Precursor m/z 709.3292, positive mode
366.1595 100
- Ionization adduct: [2M+Na]+
- What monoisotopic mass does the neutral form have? 343.1696
- Which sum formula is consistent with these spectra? C19H22FN3O2
- Instrument: Bruker timsTOF Pro 2
- Energy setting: 40 eV
- CCS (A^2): 262.1
